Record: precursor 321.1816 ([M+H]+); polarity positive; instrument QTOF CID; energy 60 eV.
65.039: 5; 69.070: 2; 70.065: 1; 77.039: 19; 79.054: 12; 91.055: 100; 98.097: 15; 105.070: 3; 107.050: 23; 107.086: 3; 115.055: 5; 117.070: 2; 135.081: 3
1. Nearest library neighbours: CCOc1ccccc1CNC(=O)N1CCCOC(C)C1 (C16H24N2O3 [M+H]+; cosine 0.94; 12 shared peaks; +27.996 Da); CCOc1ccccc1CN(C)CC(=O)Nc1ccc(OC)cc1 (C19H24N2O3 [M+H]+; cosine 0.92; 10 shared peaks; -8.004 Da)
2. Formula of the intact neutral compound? C17H24N2O4
3. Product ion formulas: 107.050 C7H7O+; 98.097 C6H12N+; 91.055 C7H7+; 79.054 C6H7+; 77.039 C6H5+
4. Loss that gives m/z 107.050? C10H18N2O3
5. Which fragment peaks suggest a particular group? 91.055 = benzyl/tropylium; 77.039 = phenyl
6. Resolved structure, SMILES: C1CC(C)C(C(=O)O)CN1C(=O)NCc1ccccc1OCC
